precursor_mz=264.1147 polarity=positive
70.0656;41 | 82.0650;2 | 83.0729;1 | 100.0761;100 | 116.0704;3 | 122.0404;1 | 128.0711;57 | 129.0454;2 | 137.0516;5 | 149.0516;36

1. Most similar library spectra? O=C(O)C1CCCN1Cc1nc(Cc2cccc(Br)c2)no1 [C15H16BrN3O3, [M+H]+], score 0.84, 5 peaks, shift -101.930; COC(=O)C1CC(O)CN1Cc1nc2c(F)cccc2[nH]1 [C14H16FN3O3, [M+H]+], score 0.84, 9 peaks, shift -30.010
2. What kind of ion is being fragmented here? [M+H]+
3. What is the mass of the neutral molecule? 263.1070
4. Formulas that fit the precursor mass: C15H18ClNO (-1.0 ppm), C13H14FN3O2 (+1.6 ppm), C12H19ClFNO2 (-5.4 ppm), C8H14F5N3O (+6.5 ppm), C8H17N5O3S (+8.4 ppm); 15 CHNOPSFCl formulas within 10 ppm
5. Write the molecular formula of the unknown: C13H14FN3O2
6. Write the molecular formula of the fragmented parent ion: C13H15FN3O2+
7. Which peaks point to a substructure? 70.0656 = pyrrolinium (proline/pyrrolidine immonium)
8. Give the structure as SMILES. O=C(O)C1CCCN1Cc1nc2c(F)cccc2[nH]1
9. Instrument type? Bruker timsTOF Pro 2
10. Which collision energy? 40 eV
11. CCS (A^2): 156.3
